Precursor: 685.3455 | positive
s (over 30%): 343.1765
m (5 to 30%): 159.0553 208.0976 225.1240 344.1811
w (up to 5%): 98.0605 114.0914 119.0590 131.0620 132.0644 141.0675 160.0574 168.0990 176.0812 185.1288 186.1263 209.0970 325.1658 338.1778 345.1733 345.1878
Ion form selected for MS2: [2M+H]+. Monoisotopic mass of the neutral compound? 342.1692. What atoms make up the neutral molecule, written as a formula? C18H22N4O3. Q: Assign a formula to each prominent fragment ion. 343.1765 C18H23N4O3+, 225.1240 C11H17N2O3+, 159.0553 C9H7N2O+. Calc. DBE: 10. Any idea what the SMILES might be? c1cccc2c1ncn2CC(=O)NC1CCC(=O)NC1C1CCCO1. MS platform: Bruker timsTOF Pro 2. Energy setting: 60 eV. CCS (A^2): 250.0.
